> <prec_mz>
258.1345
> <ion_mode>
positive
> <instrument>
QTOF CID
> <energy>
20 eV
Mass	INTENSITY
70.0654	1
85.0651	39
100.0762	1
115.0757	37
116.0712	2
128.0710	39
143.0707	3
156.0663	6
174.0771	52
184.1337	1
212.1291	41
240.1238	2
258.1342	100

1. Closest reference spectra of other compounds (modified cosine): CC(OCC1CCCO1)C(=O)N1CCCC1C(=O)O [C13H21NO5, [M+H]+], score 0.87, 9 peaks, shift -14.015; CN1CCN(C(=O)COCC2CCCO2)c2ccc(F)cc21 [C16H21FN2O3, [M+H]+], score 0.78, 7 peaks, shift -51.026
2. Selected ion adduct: [M+H]+
3. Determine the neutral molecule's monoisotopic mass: 257.1263
4. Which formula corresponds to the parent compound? C12H19NO5
5. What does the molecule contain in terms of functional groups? carboxylic acid; amide; pyrrolidine
6. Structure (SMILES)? O=C(O)C1CCCN1C(=O)COCC1CCCO1
7. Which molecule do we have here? 1-{2-[(oxolan-2-yl)methoxy]acetyl}pyrrolidine-2-carboxylic acid
